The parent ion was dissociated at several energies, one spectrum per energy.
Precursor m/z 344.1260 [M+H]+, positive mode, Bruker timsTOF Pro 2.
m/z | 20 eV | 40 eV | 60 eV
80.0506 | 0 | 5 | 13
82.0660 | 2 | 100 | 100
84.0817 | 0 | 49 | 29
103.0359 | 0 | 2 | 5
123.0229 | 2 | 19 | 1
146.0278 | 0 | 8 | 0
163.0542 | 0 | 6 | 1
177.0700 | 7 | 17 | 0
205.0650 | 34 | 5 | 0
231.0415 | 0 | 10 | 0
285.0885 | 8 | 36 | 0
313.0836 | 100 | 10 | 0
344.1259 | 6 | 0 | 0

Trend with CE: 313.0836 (C11H16F3N2O3S+) dominant early, 82.0660 (C5H8N+) dominant late.
Fragments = 313.0836 C11H16F3N2O3S+; 285.0885 C10H16F3N2O2S+; 205.0650 C7H13N2O3S+; 177.0700 C6H13N2O2S+; 84.0817 C5H10N+; 82.0660 C5H8N+
Formula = C12H20F3N3O3S
Smiles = CNS(=O)(=O)N1CCC(C(=O)NC2(C(F)(F)F)CCC2)CC1
